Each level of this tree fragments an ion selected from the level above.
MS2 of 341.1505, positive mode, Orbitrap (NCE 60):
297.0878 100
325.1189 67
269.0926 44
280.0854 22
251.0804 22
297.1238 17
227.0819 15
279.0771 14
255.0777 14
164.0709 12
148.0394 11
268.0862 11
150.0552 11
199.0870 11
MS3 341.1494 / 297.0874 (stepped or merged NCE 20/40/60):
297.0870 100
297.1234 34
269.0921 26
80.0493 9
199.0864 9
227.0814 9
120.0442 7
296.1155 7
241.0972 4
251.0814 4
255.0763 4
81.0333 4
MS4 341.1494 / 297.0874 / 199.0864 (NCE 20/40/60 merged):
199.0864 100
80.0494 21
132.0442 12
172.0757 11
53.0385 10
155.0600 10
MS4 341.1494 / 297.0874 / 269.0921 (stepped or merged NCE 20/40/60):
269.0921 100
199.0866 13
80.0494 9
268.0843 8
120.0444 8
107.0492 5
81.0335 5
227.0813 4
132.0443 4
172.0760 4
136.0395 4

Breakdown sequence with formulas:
C19H21N2O4+, minus C3H8 gives C16H13N2O4+, minus CO gives C15H13N2O3+
- Precursor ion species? [M+H]+
- What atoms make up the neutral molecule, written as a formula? C19H20N2O4
- Best-matching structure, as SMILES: CCOc1ccc(-c2[nH]ncc2-c2ccc(OC)c(OC)c2)c(O)c1
